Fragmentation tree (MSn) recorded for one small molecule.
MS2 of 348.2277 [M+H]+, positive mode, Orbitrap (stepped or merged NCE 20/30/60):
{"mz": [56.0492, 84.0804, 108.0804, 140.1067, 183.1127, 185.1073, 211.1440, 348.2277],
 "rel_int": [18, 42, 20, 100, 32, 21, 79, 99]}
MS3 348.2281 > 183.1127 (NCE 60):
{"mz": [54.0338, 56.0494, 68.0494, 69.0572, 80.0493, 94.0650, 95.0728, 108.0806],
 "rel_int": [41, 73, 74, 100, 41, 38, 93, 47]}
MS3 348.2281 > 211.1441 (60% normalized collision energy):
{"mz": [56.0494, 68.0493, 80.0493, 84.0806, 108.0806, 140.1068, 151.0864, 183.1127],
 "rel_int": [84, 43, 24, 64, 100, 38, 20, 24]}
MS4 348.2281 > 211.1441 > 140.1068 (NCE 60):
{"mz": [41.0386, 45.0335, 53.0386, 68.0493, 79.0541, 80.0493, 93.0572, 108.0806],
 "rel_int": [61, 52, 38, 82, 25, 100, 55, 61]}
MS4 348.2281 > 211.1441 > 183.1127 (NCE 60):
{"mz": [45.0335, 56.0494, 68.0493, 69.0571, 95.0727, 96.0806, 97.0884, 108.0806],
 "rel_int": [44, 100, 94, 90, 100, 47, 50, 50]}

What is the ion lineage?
C19H30N3O3+ -(C10H15NO)-> C9H15N2O2+
C19H30N3O3+ -(C8H11NO)-> C11H19N2O2+ -(C3H5NO)-> C8H14NO+
C19H30N3O3+ -(C8H11NO)-> C11H19N2O2+ -(C2H4)-> C9H15N2O2+
Question: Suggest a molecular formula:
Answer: C19H29N3O3
Question: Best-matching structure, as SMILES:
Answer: CCOc1ccccc1NC(=O)N1CCC(N2CCC(OC)C2)CC1
